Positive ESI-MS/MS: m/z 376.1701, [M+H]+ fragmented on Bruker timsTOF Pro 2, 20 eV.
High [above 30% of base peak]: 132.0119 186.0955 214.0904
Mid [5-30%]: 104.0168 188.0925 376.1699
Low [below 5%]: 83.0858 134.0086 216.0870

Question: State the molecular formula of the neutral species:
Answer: C19H25N3O3S
Question: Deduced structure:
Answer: CCOc1ccccc1-c1noc(CSCC(=O)NC2CCCCC2)n1
